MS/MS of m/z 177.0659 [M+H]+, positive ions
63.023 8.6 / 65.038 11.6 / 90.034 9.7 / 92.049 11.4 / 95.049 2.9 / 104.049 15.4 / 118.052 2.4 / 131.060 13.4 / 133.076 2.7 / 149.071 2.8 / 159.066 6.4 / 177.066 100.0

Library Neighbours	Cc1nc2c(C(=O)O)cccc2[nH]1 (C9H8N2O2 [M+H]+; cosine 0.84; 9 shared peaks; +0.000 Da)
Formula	C9H8N2O2
Rdbe	7
Smiles	Cn1cnc2cccc(C(=O)O)c21
Instrument	Orbitrap ID-X
Collision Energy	merged NCE 20/45/60
